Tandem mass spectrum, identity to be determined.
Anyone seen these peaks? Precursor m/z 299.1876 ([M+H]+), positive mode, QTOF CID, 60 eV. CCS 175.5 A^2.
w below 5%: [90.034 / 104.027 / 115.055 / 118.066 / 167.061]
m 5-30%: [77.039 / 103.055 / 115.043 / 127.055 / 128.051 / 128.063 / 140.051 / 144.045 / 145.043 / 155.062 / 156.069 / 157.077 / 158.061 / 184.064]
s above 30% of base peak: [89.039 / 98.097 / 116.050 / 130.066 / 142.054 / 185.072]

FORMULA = C17H22N4O
NAME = 5-methyl-1-phenyl-N-[(piperidin-4-yl)methyl]-1H-pyrazole-3-carboxamide
SMILES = C1CC(CNC(=O)c2cc(C)n(-c3ccccc3)n2)CCN1
